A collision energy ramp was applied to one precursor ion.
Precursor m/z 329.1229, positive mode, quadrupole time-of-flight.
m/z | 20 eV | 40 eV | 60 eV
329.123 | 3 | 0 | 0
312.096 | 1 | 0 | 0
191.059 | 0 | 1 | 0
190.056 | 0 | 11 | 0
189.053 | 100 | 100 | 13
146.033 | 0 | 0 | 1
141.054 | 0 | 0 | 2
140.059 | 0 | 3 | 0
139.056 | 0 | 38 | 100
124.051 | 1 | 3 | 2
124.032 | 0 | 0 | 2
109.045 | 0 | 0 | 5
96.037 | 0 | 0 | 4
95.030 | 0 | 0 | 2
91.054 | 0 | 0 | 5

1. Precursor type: [M+H]+
2. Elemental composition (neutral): C14H15F3N4O2
3. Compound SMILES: COc1ccc(C(NC(=O)Nc2ccn(C)n2)C(F)(F)F)cc1
4. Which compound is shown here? 3-(1-methyl-1H-pyrazol-3-yl)-1-[2,2,2-trifluoro-1-(4-methoxyphenyl)ethyl]urea
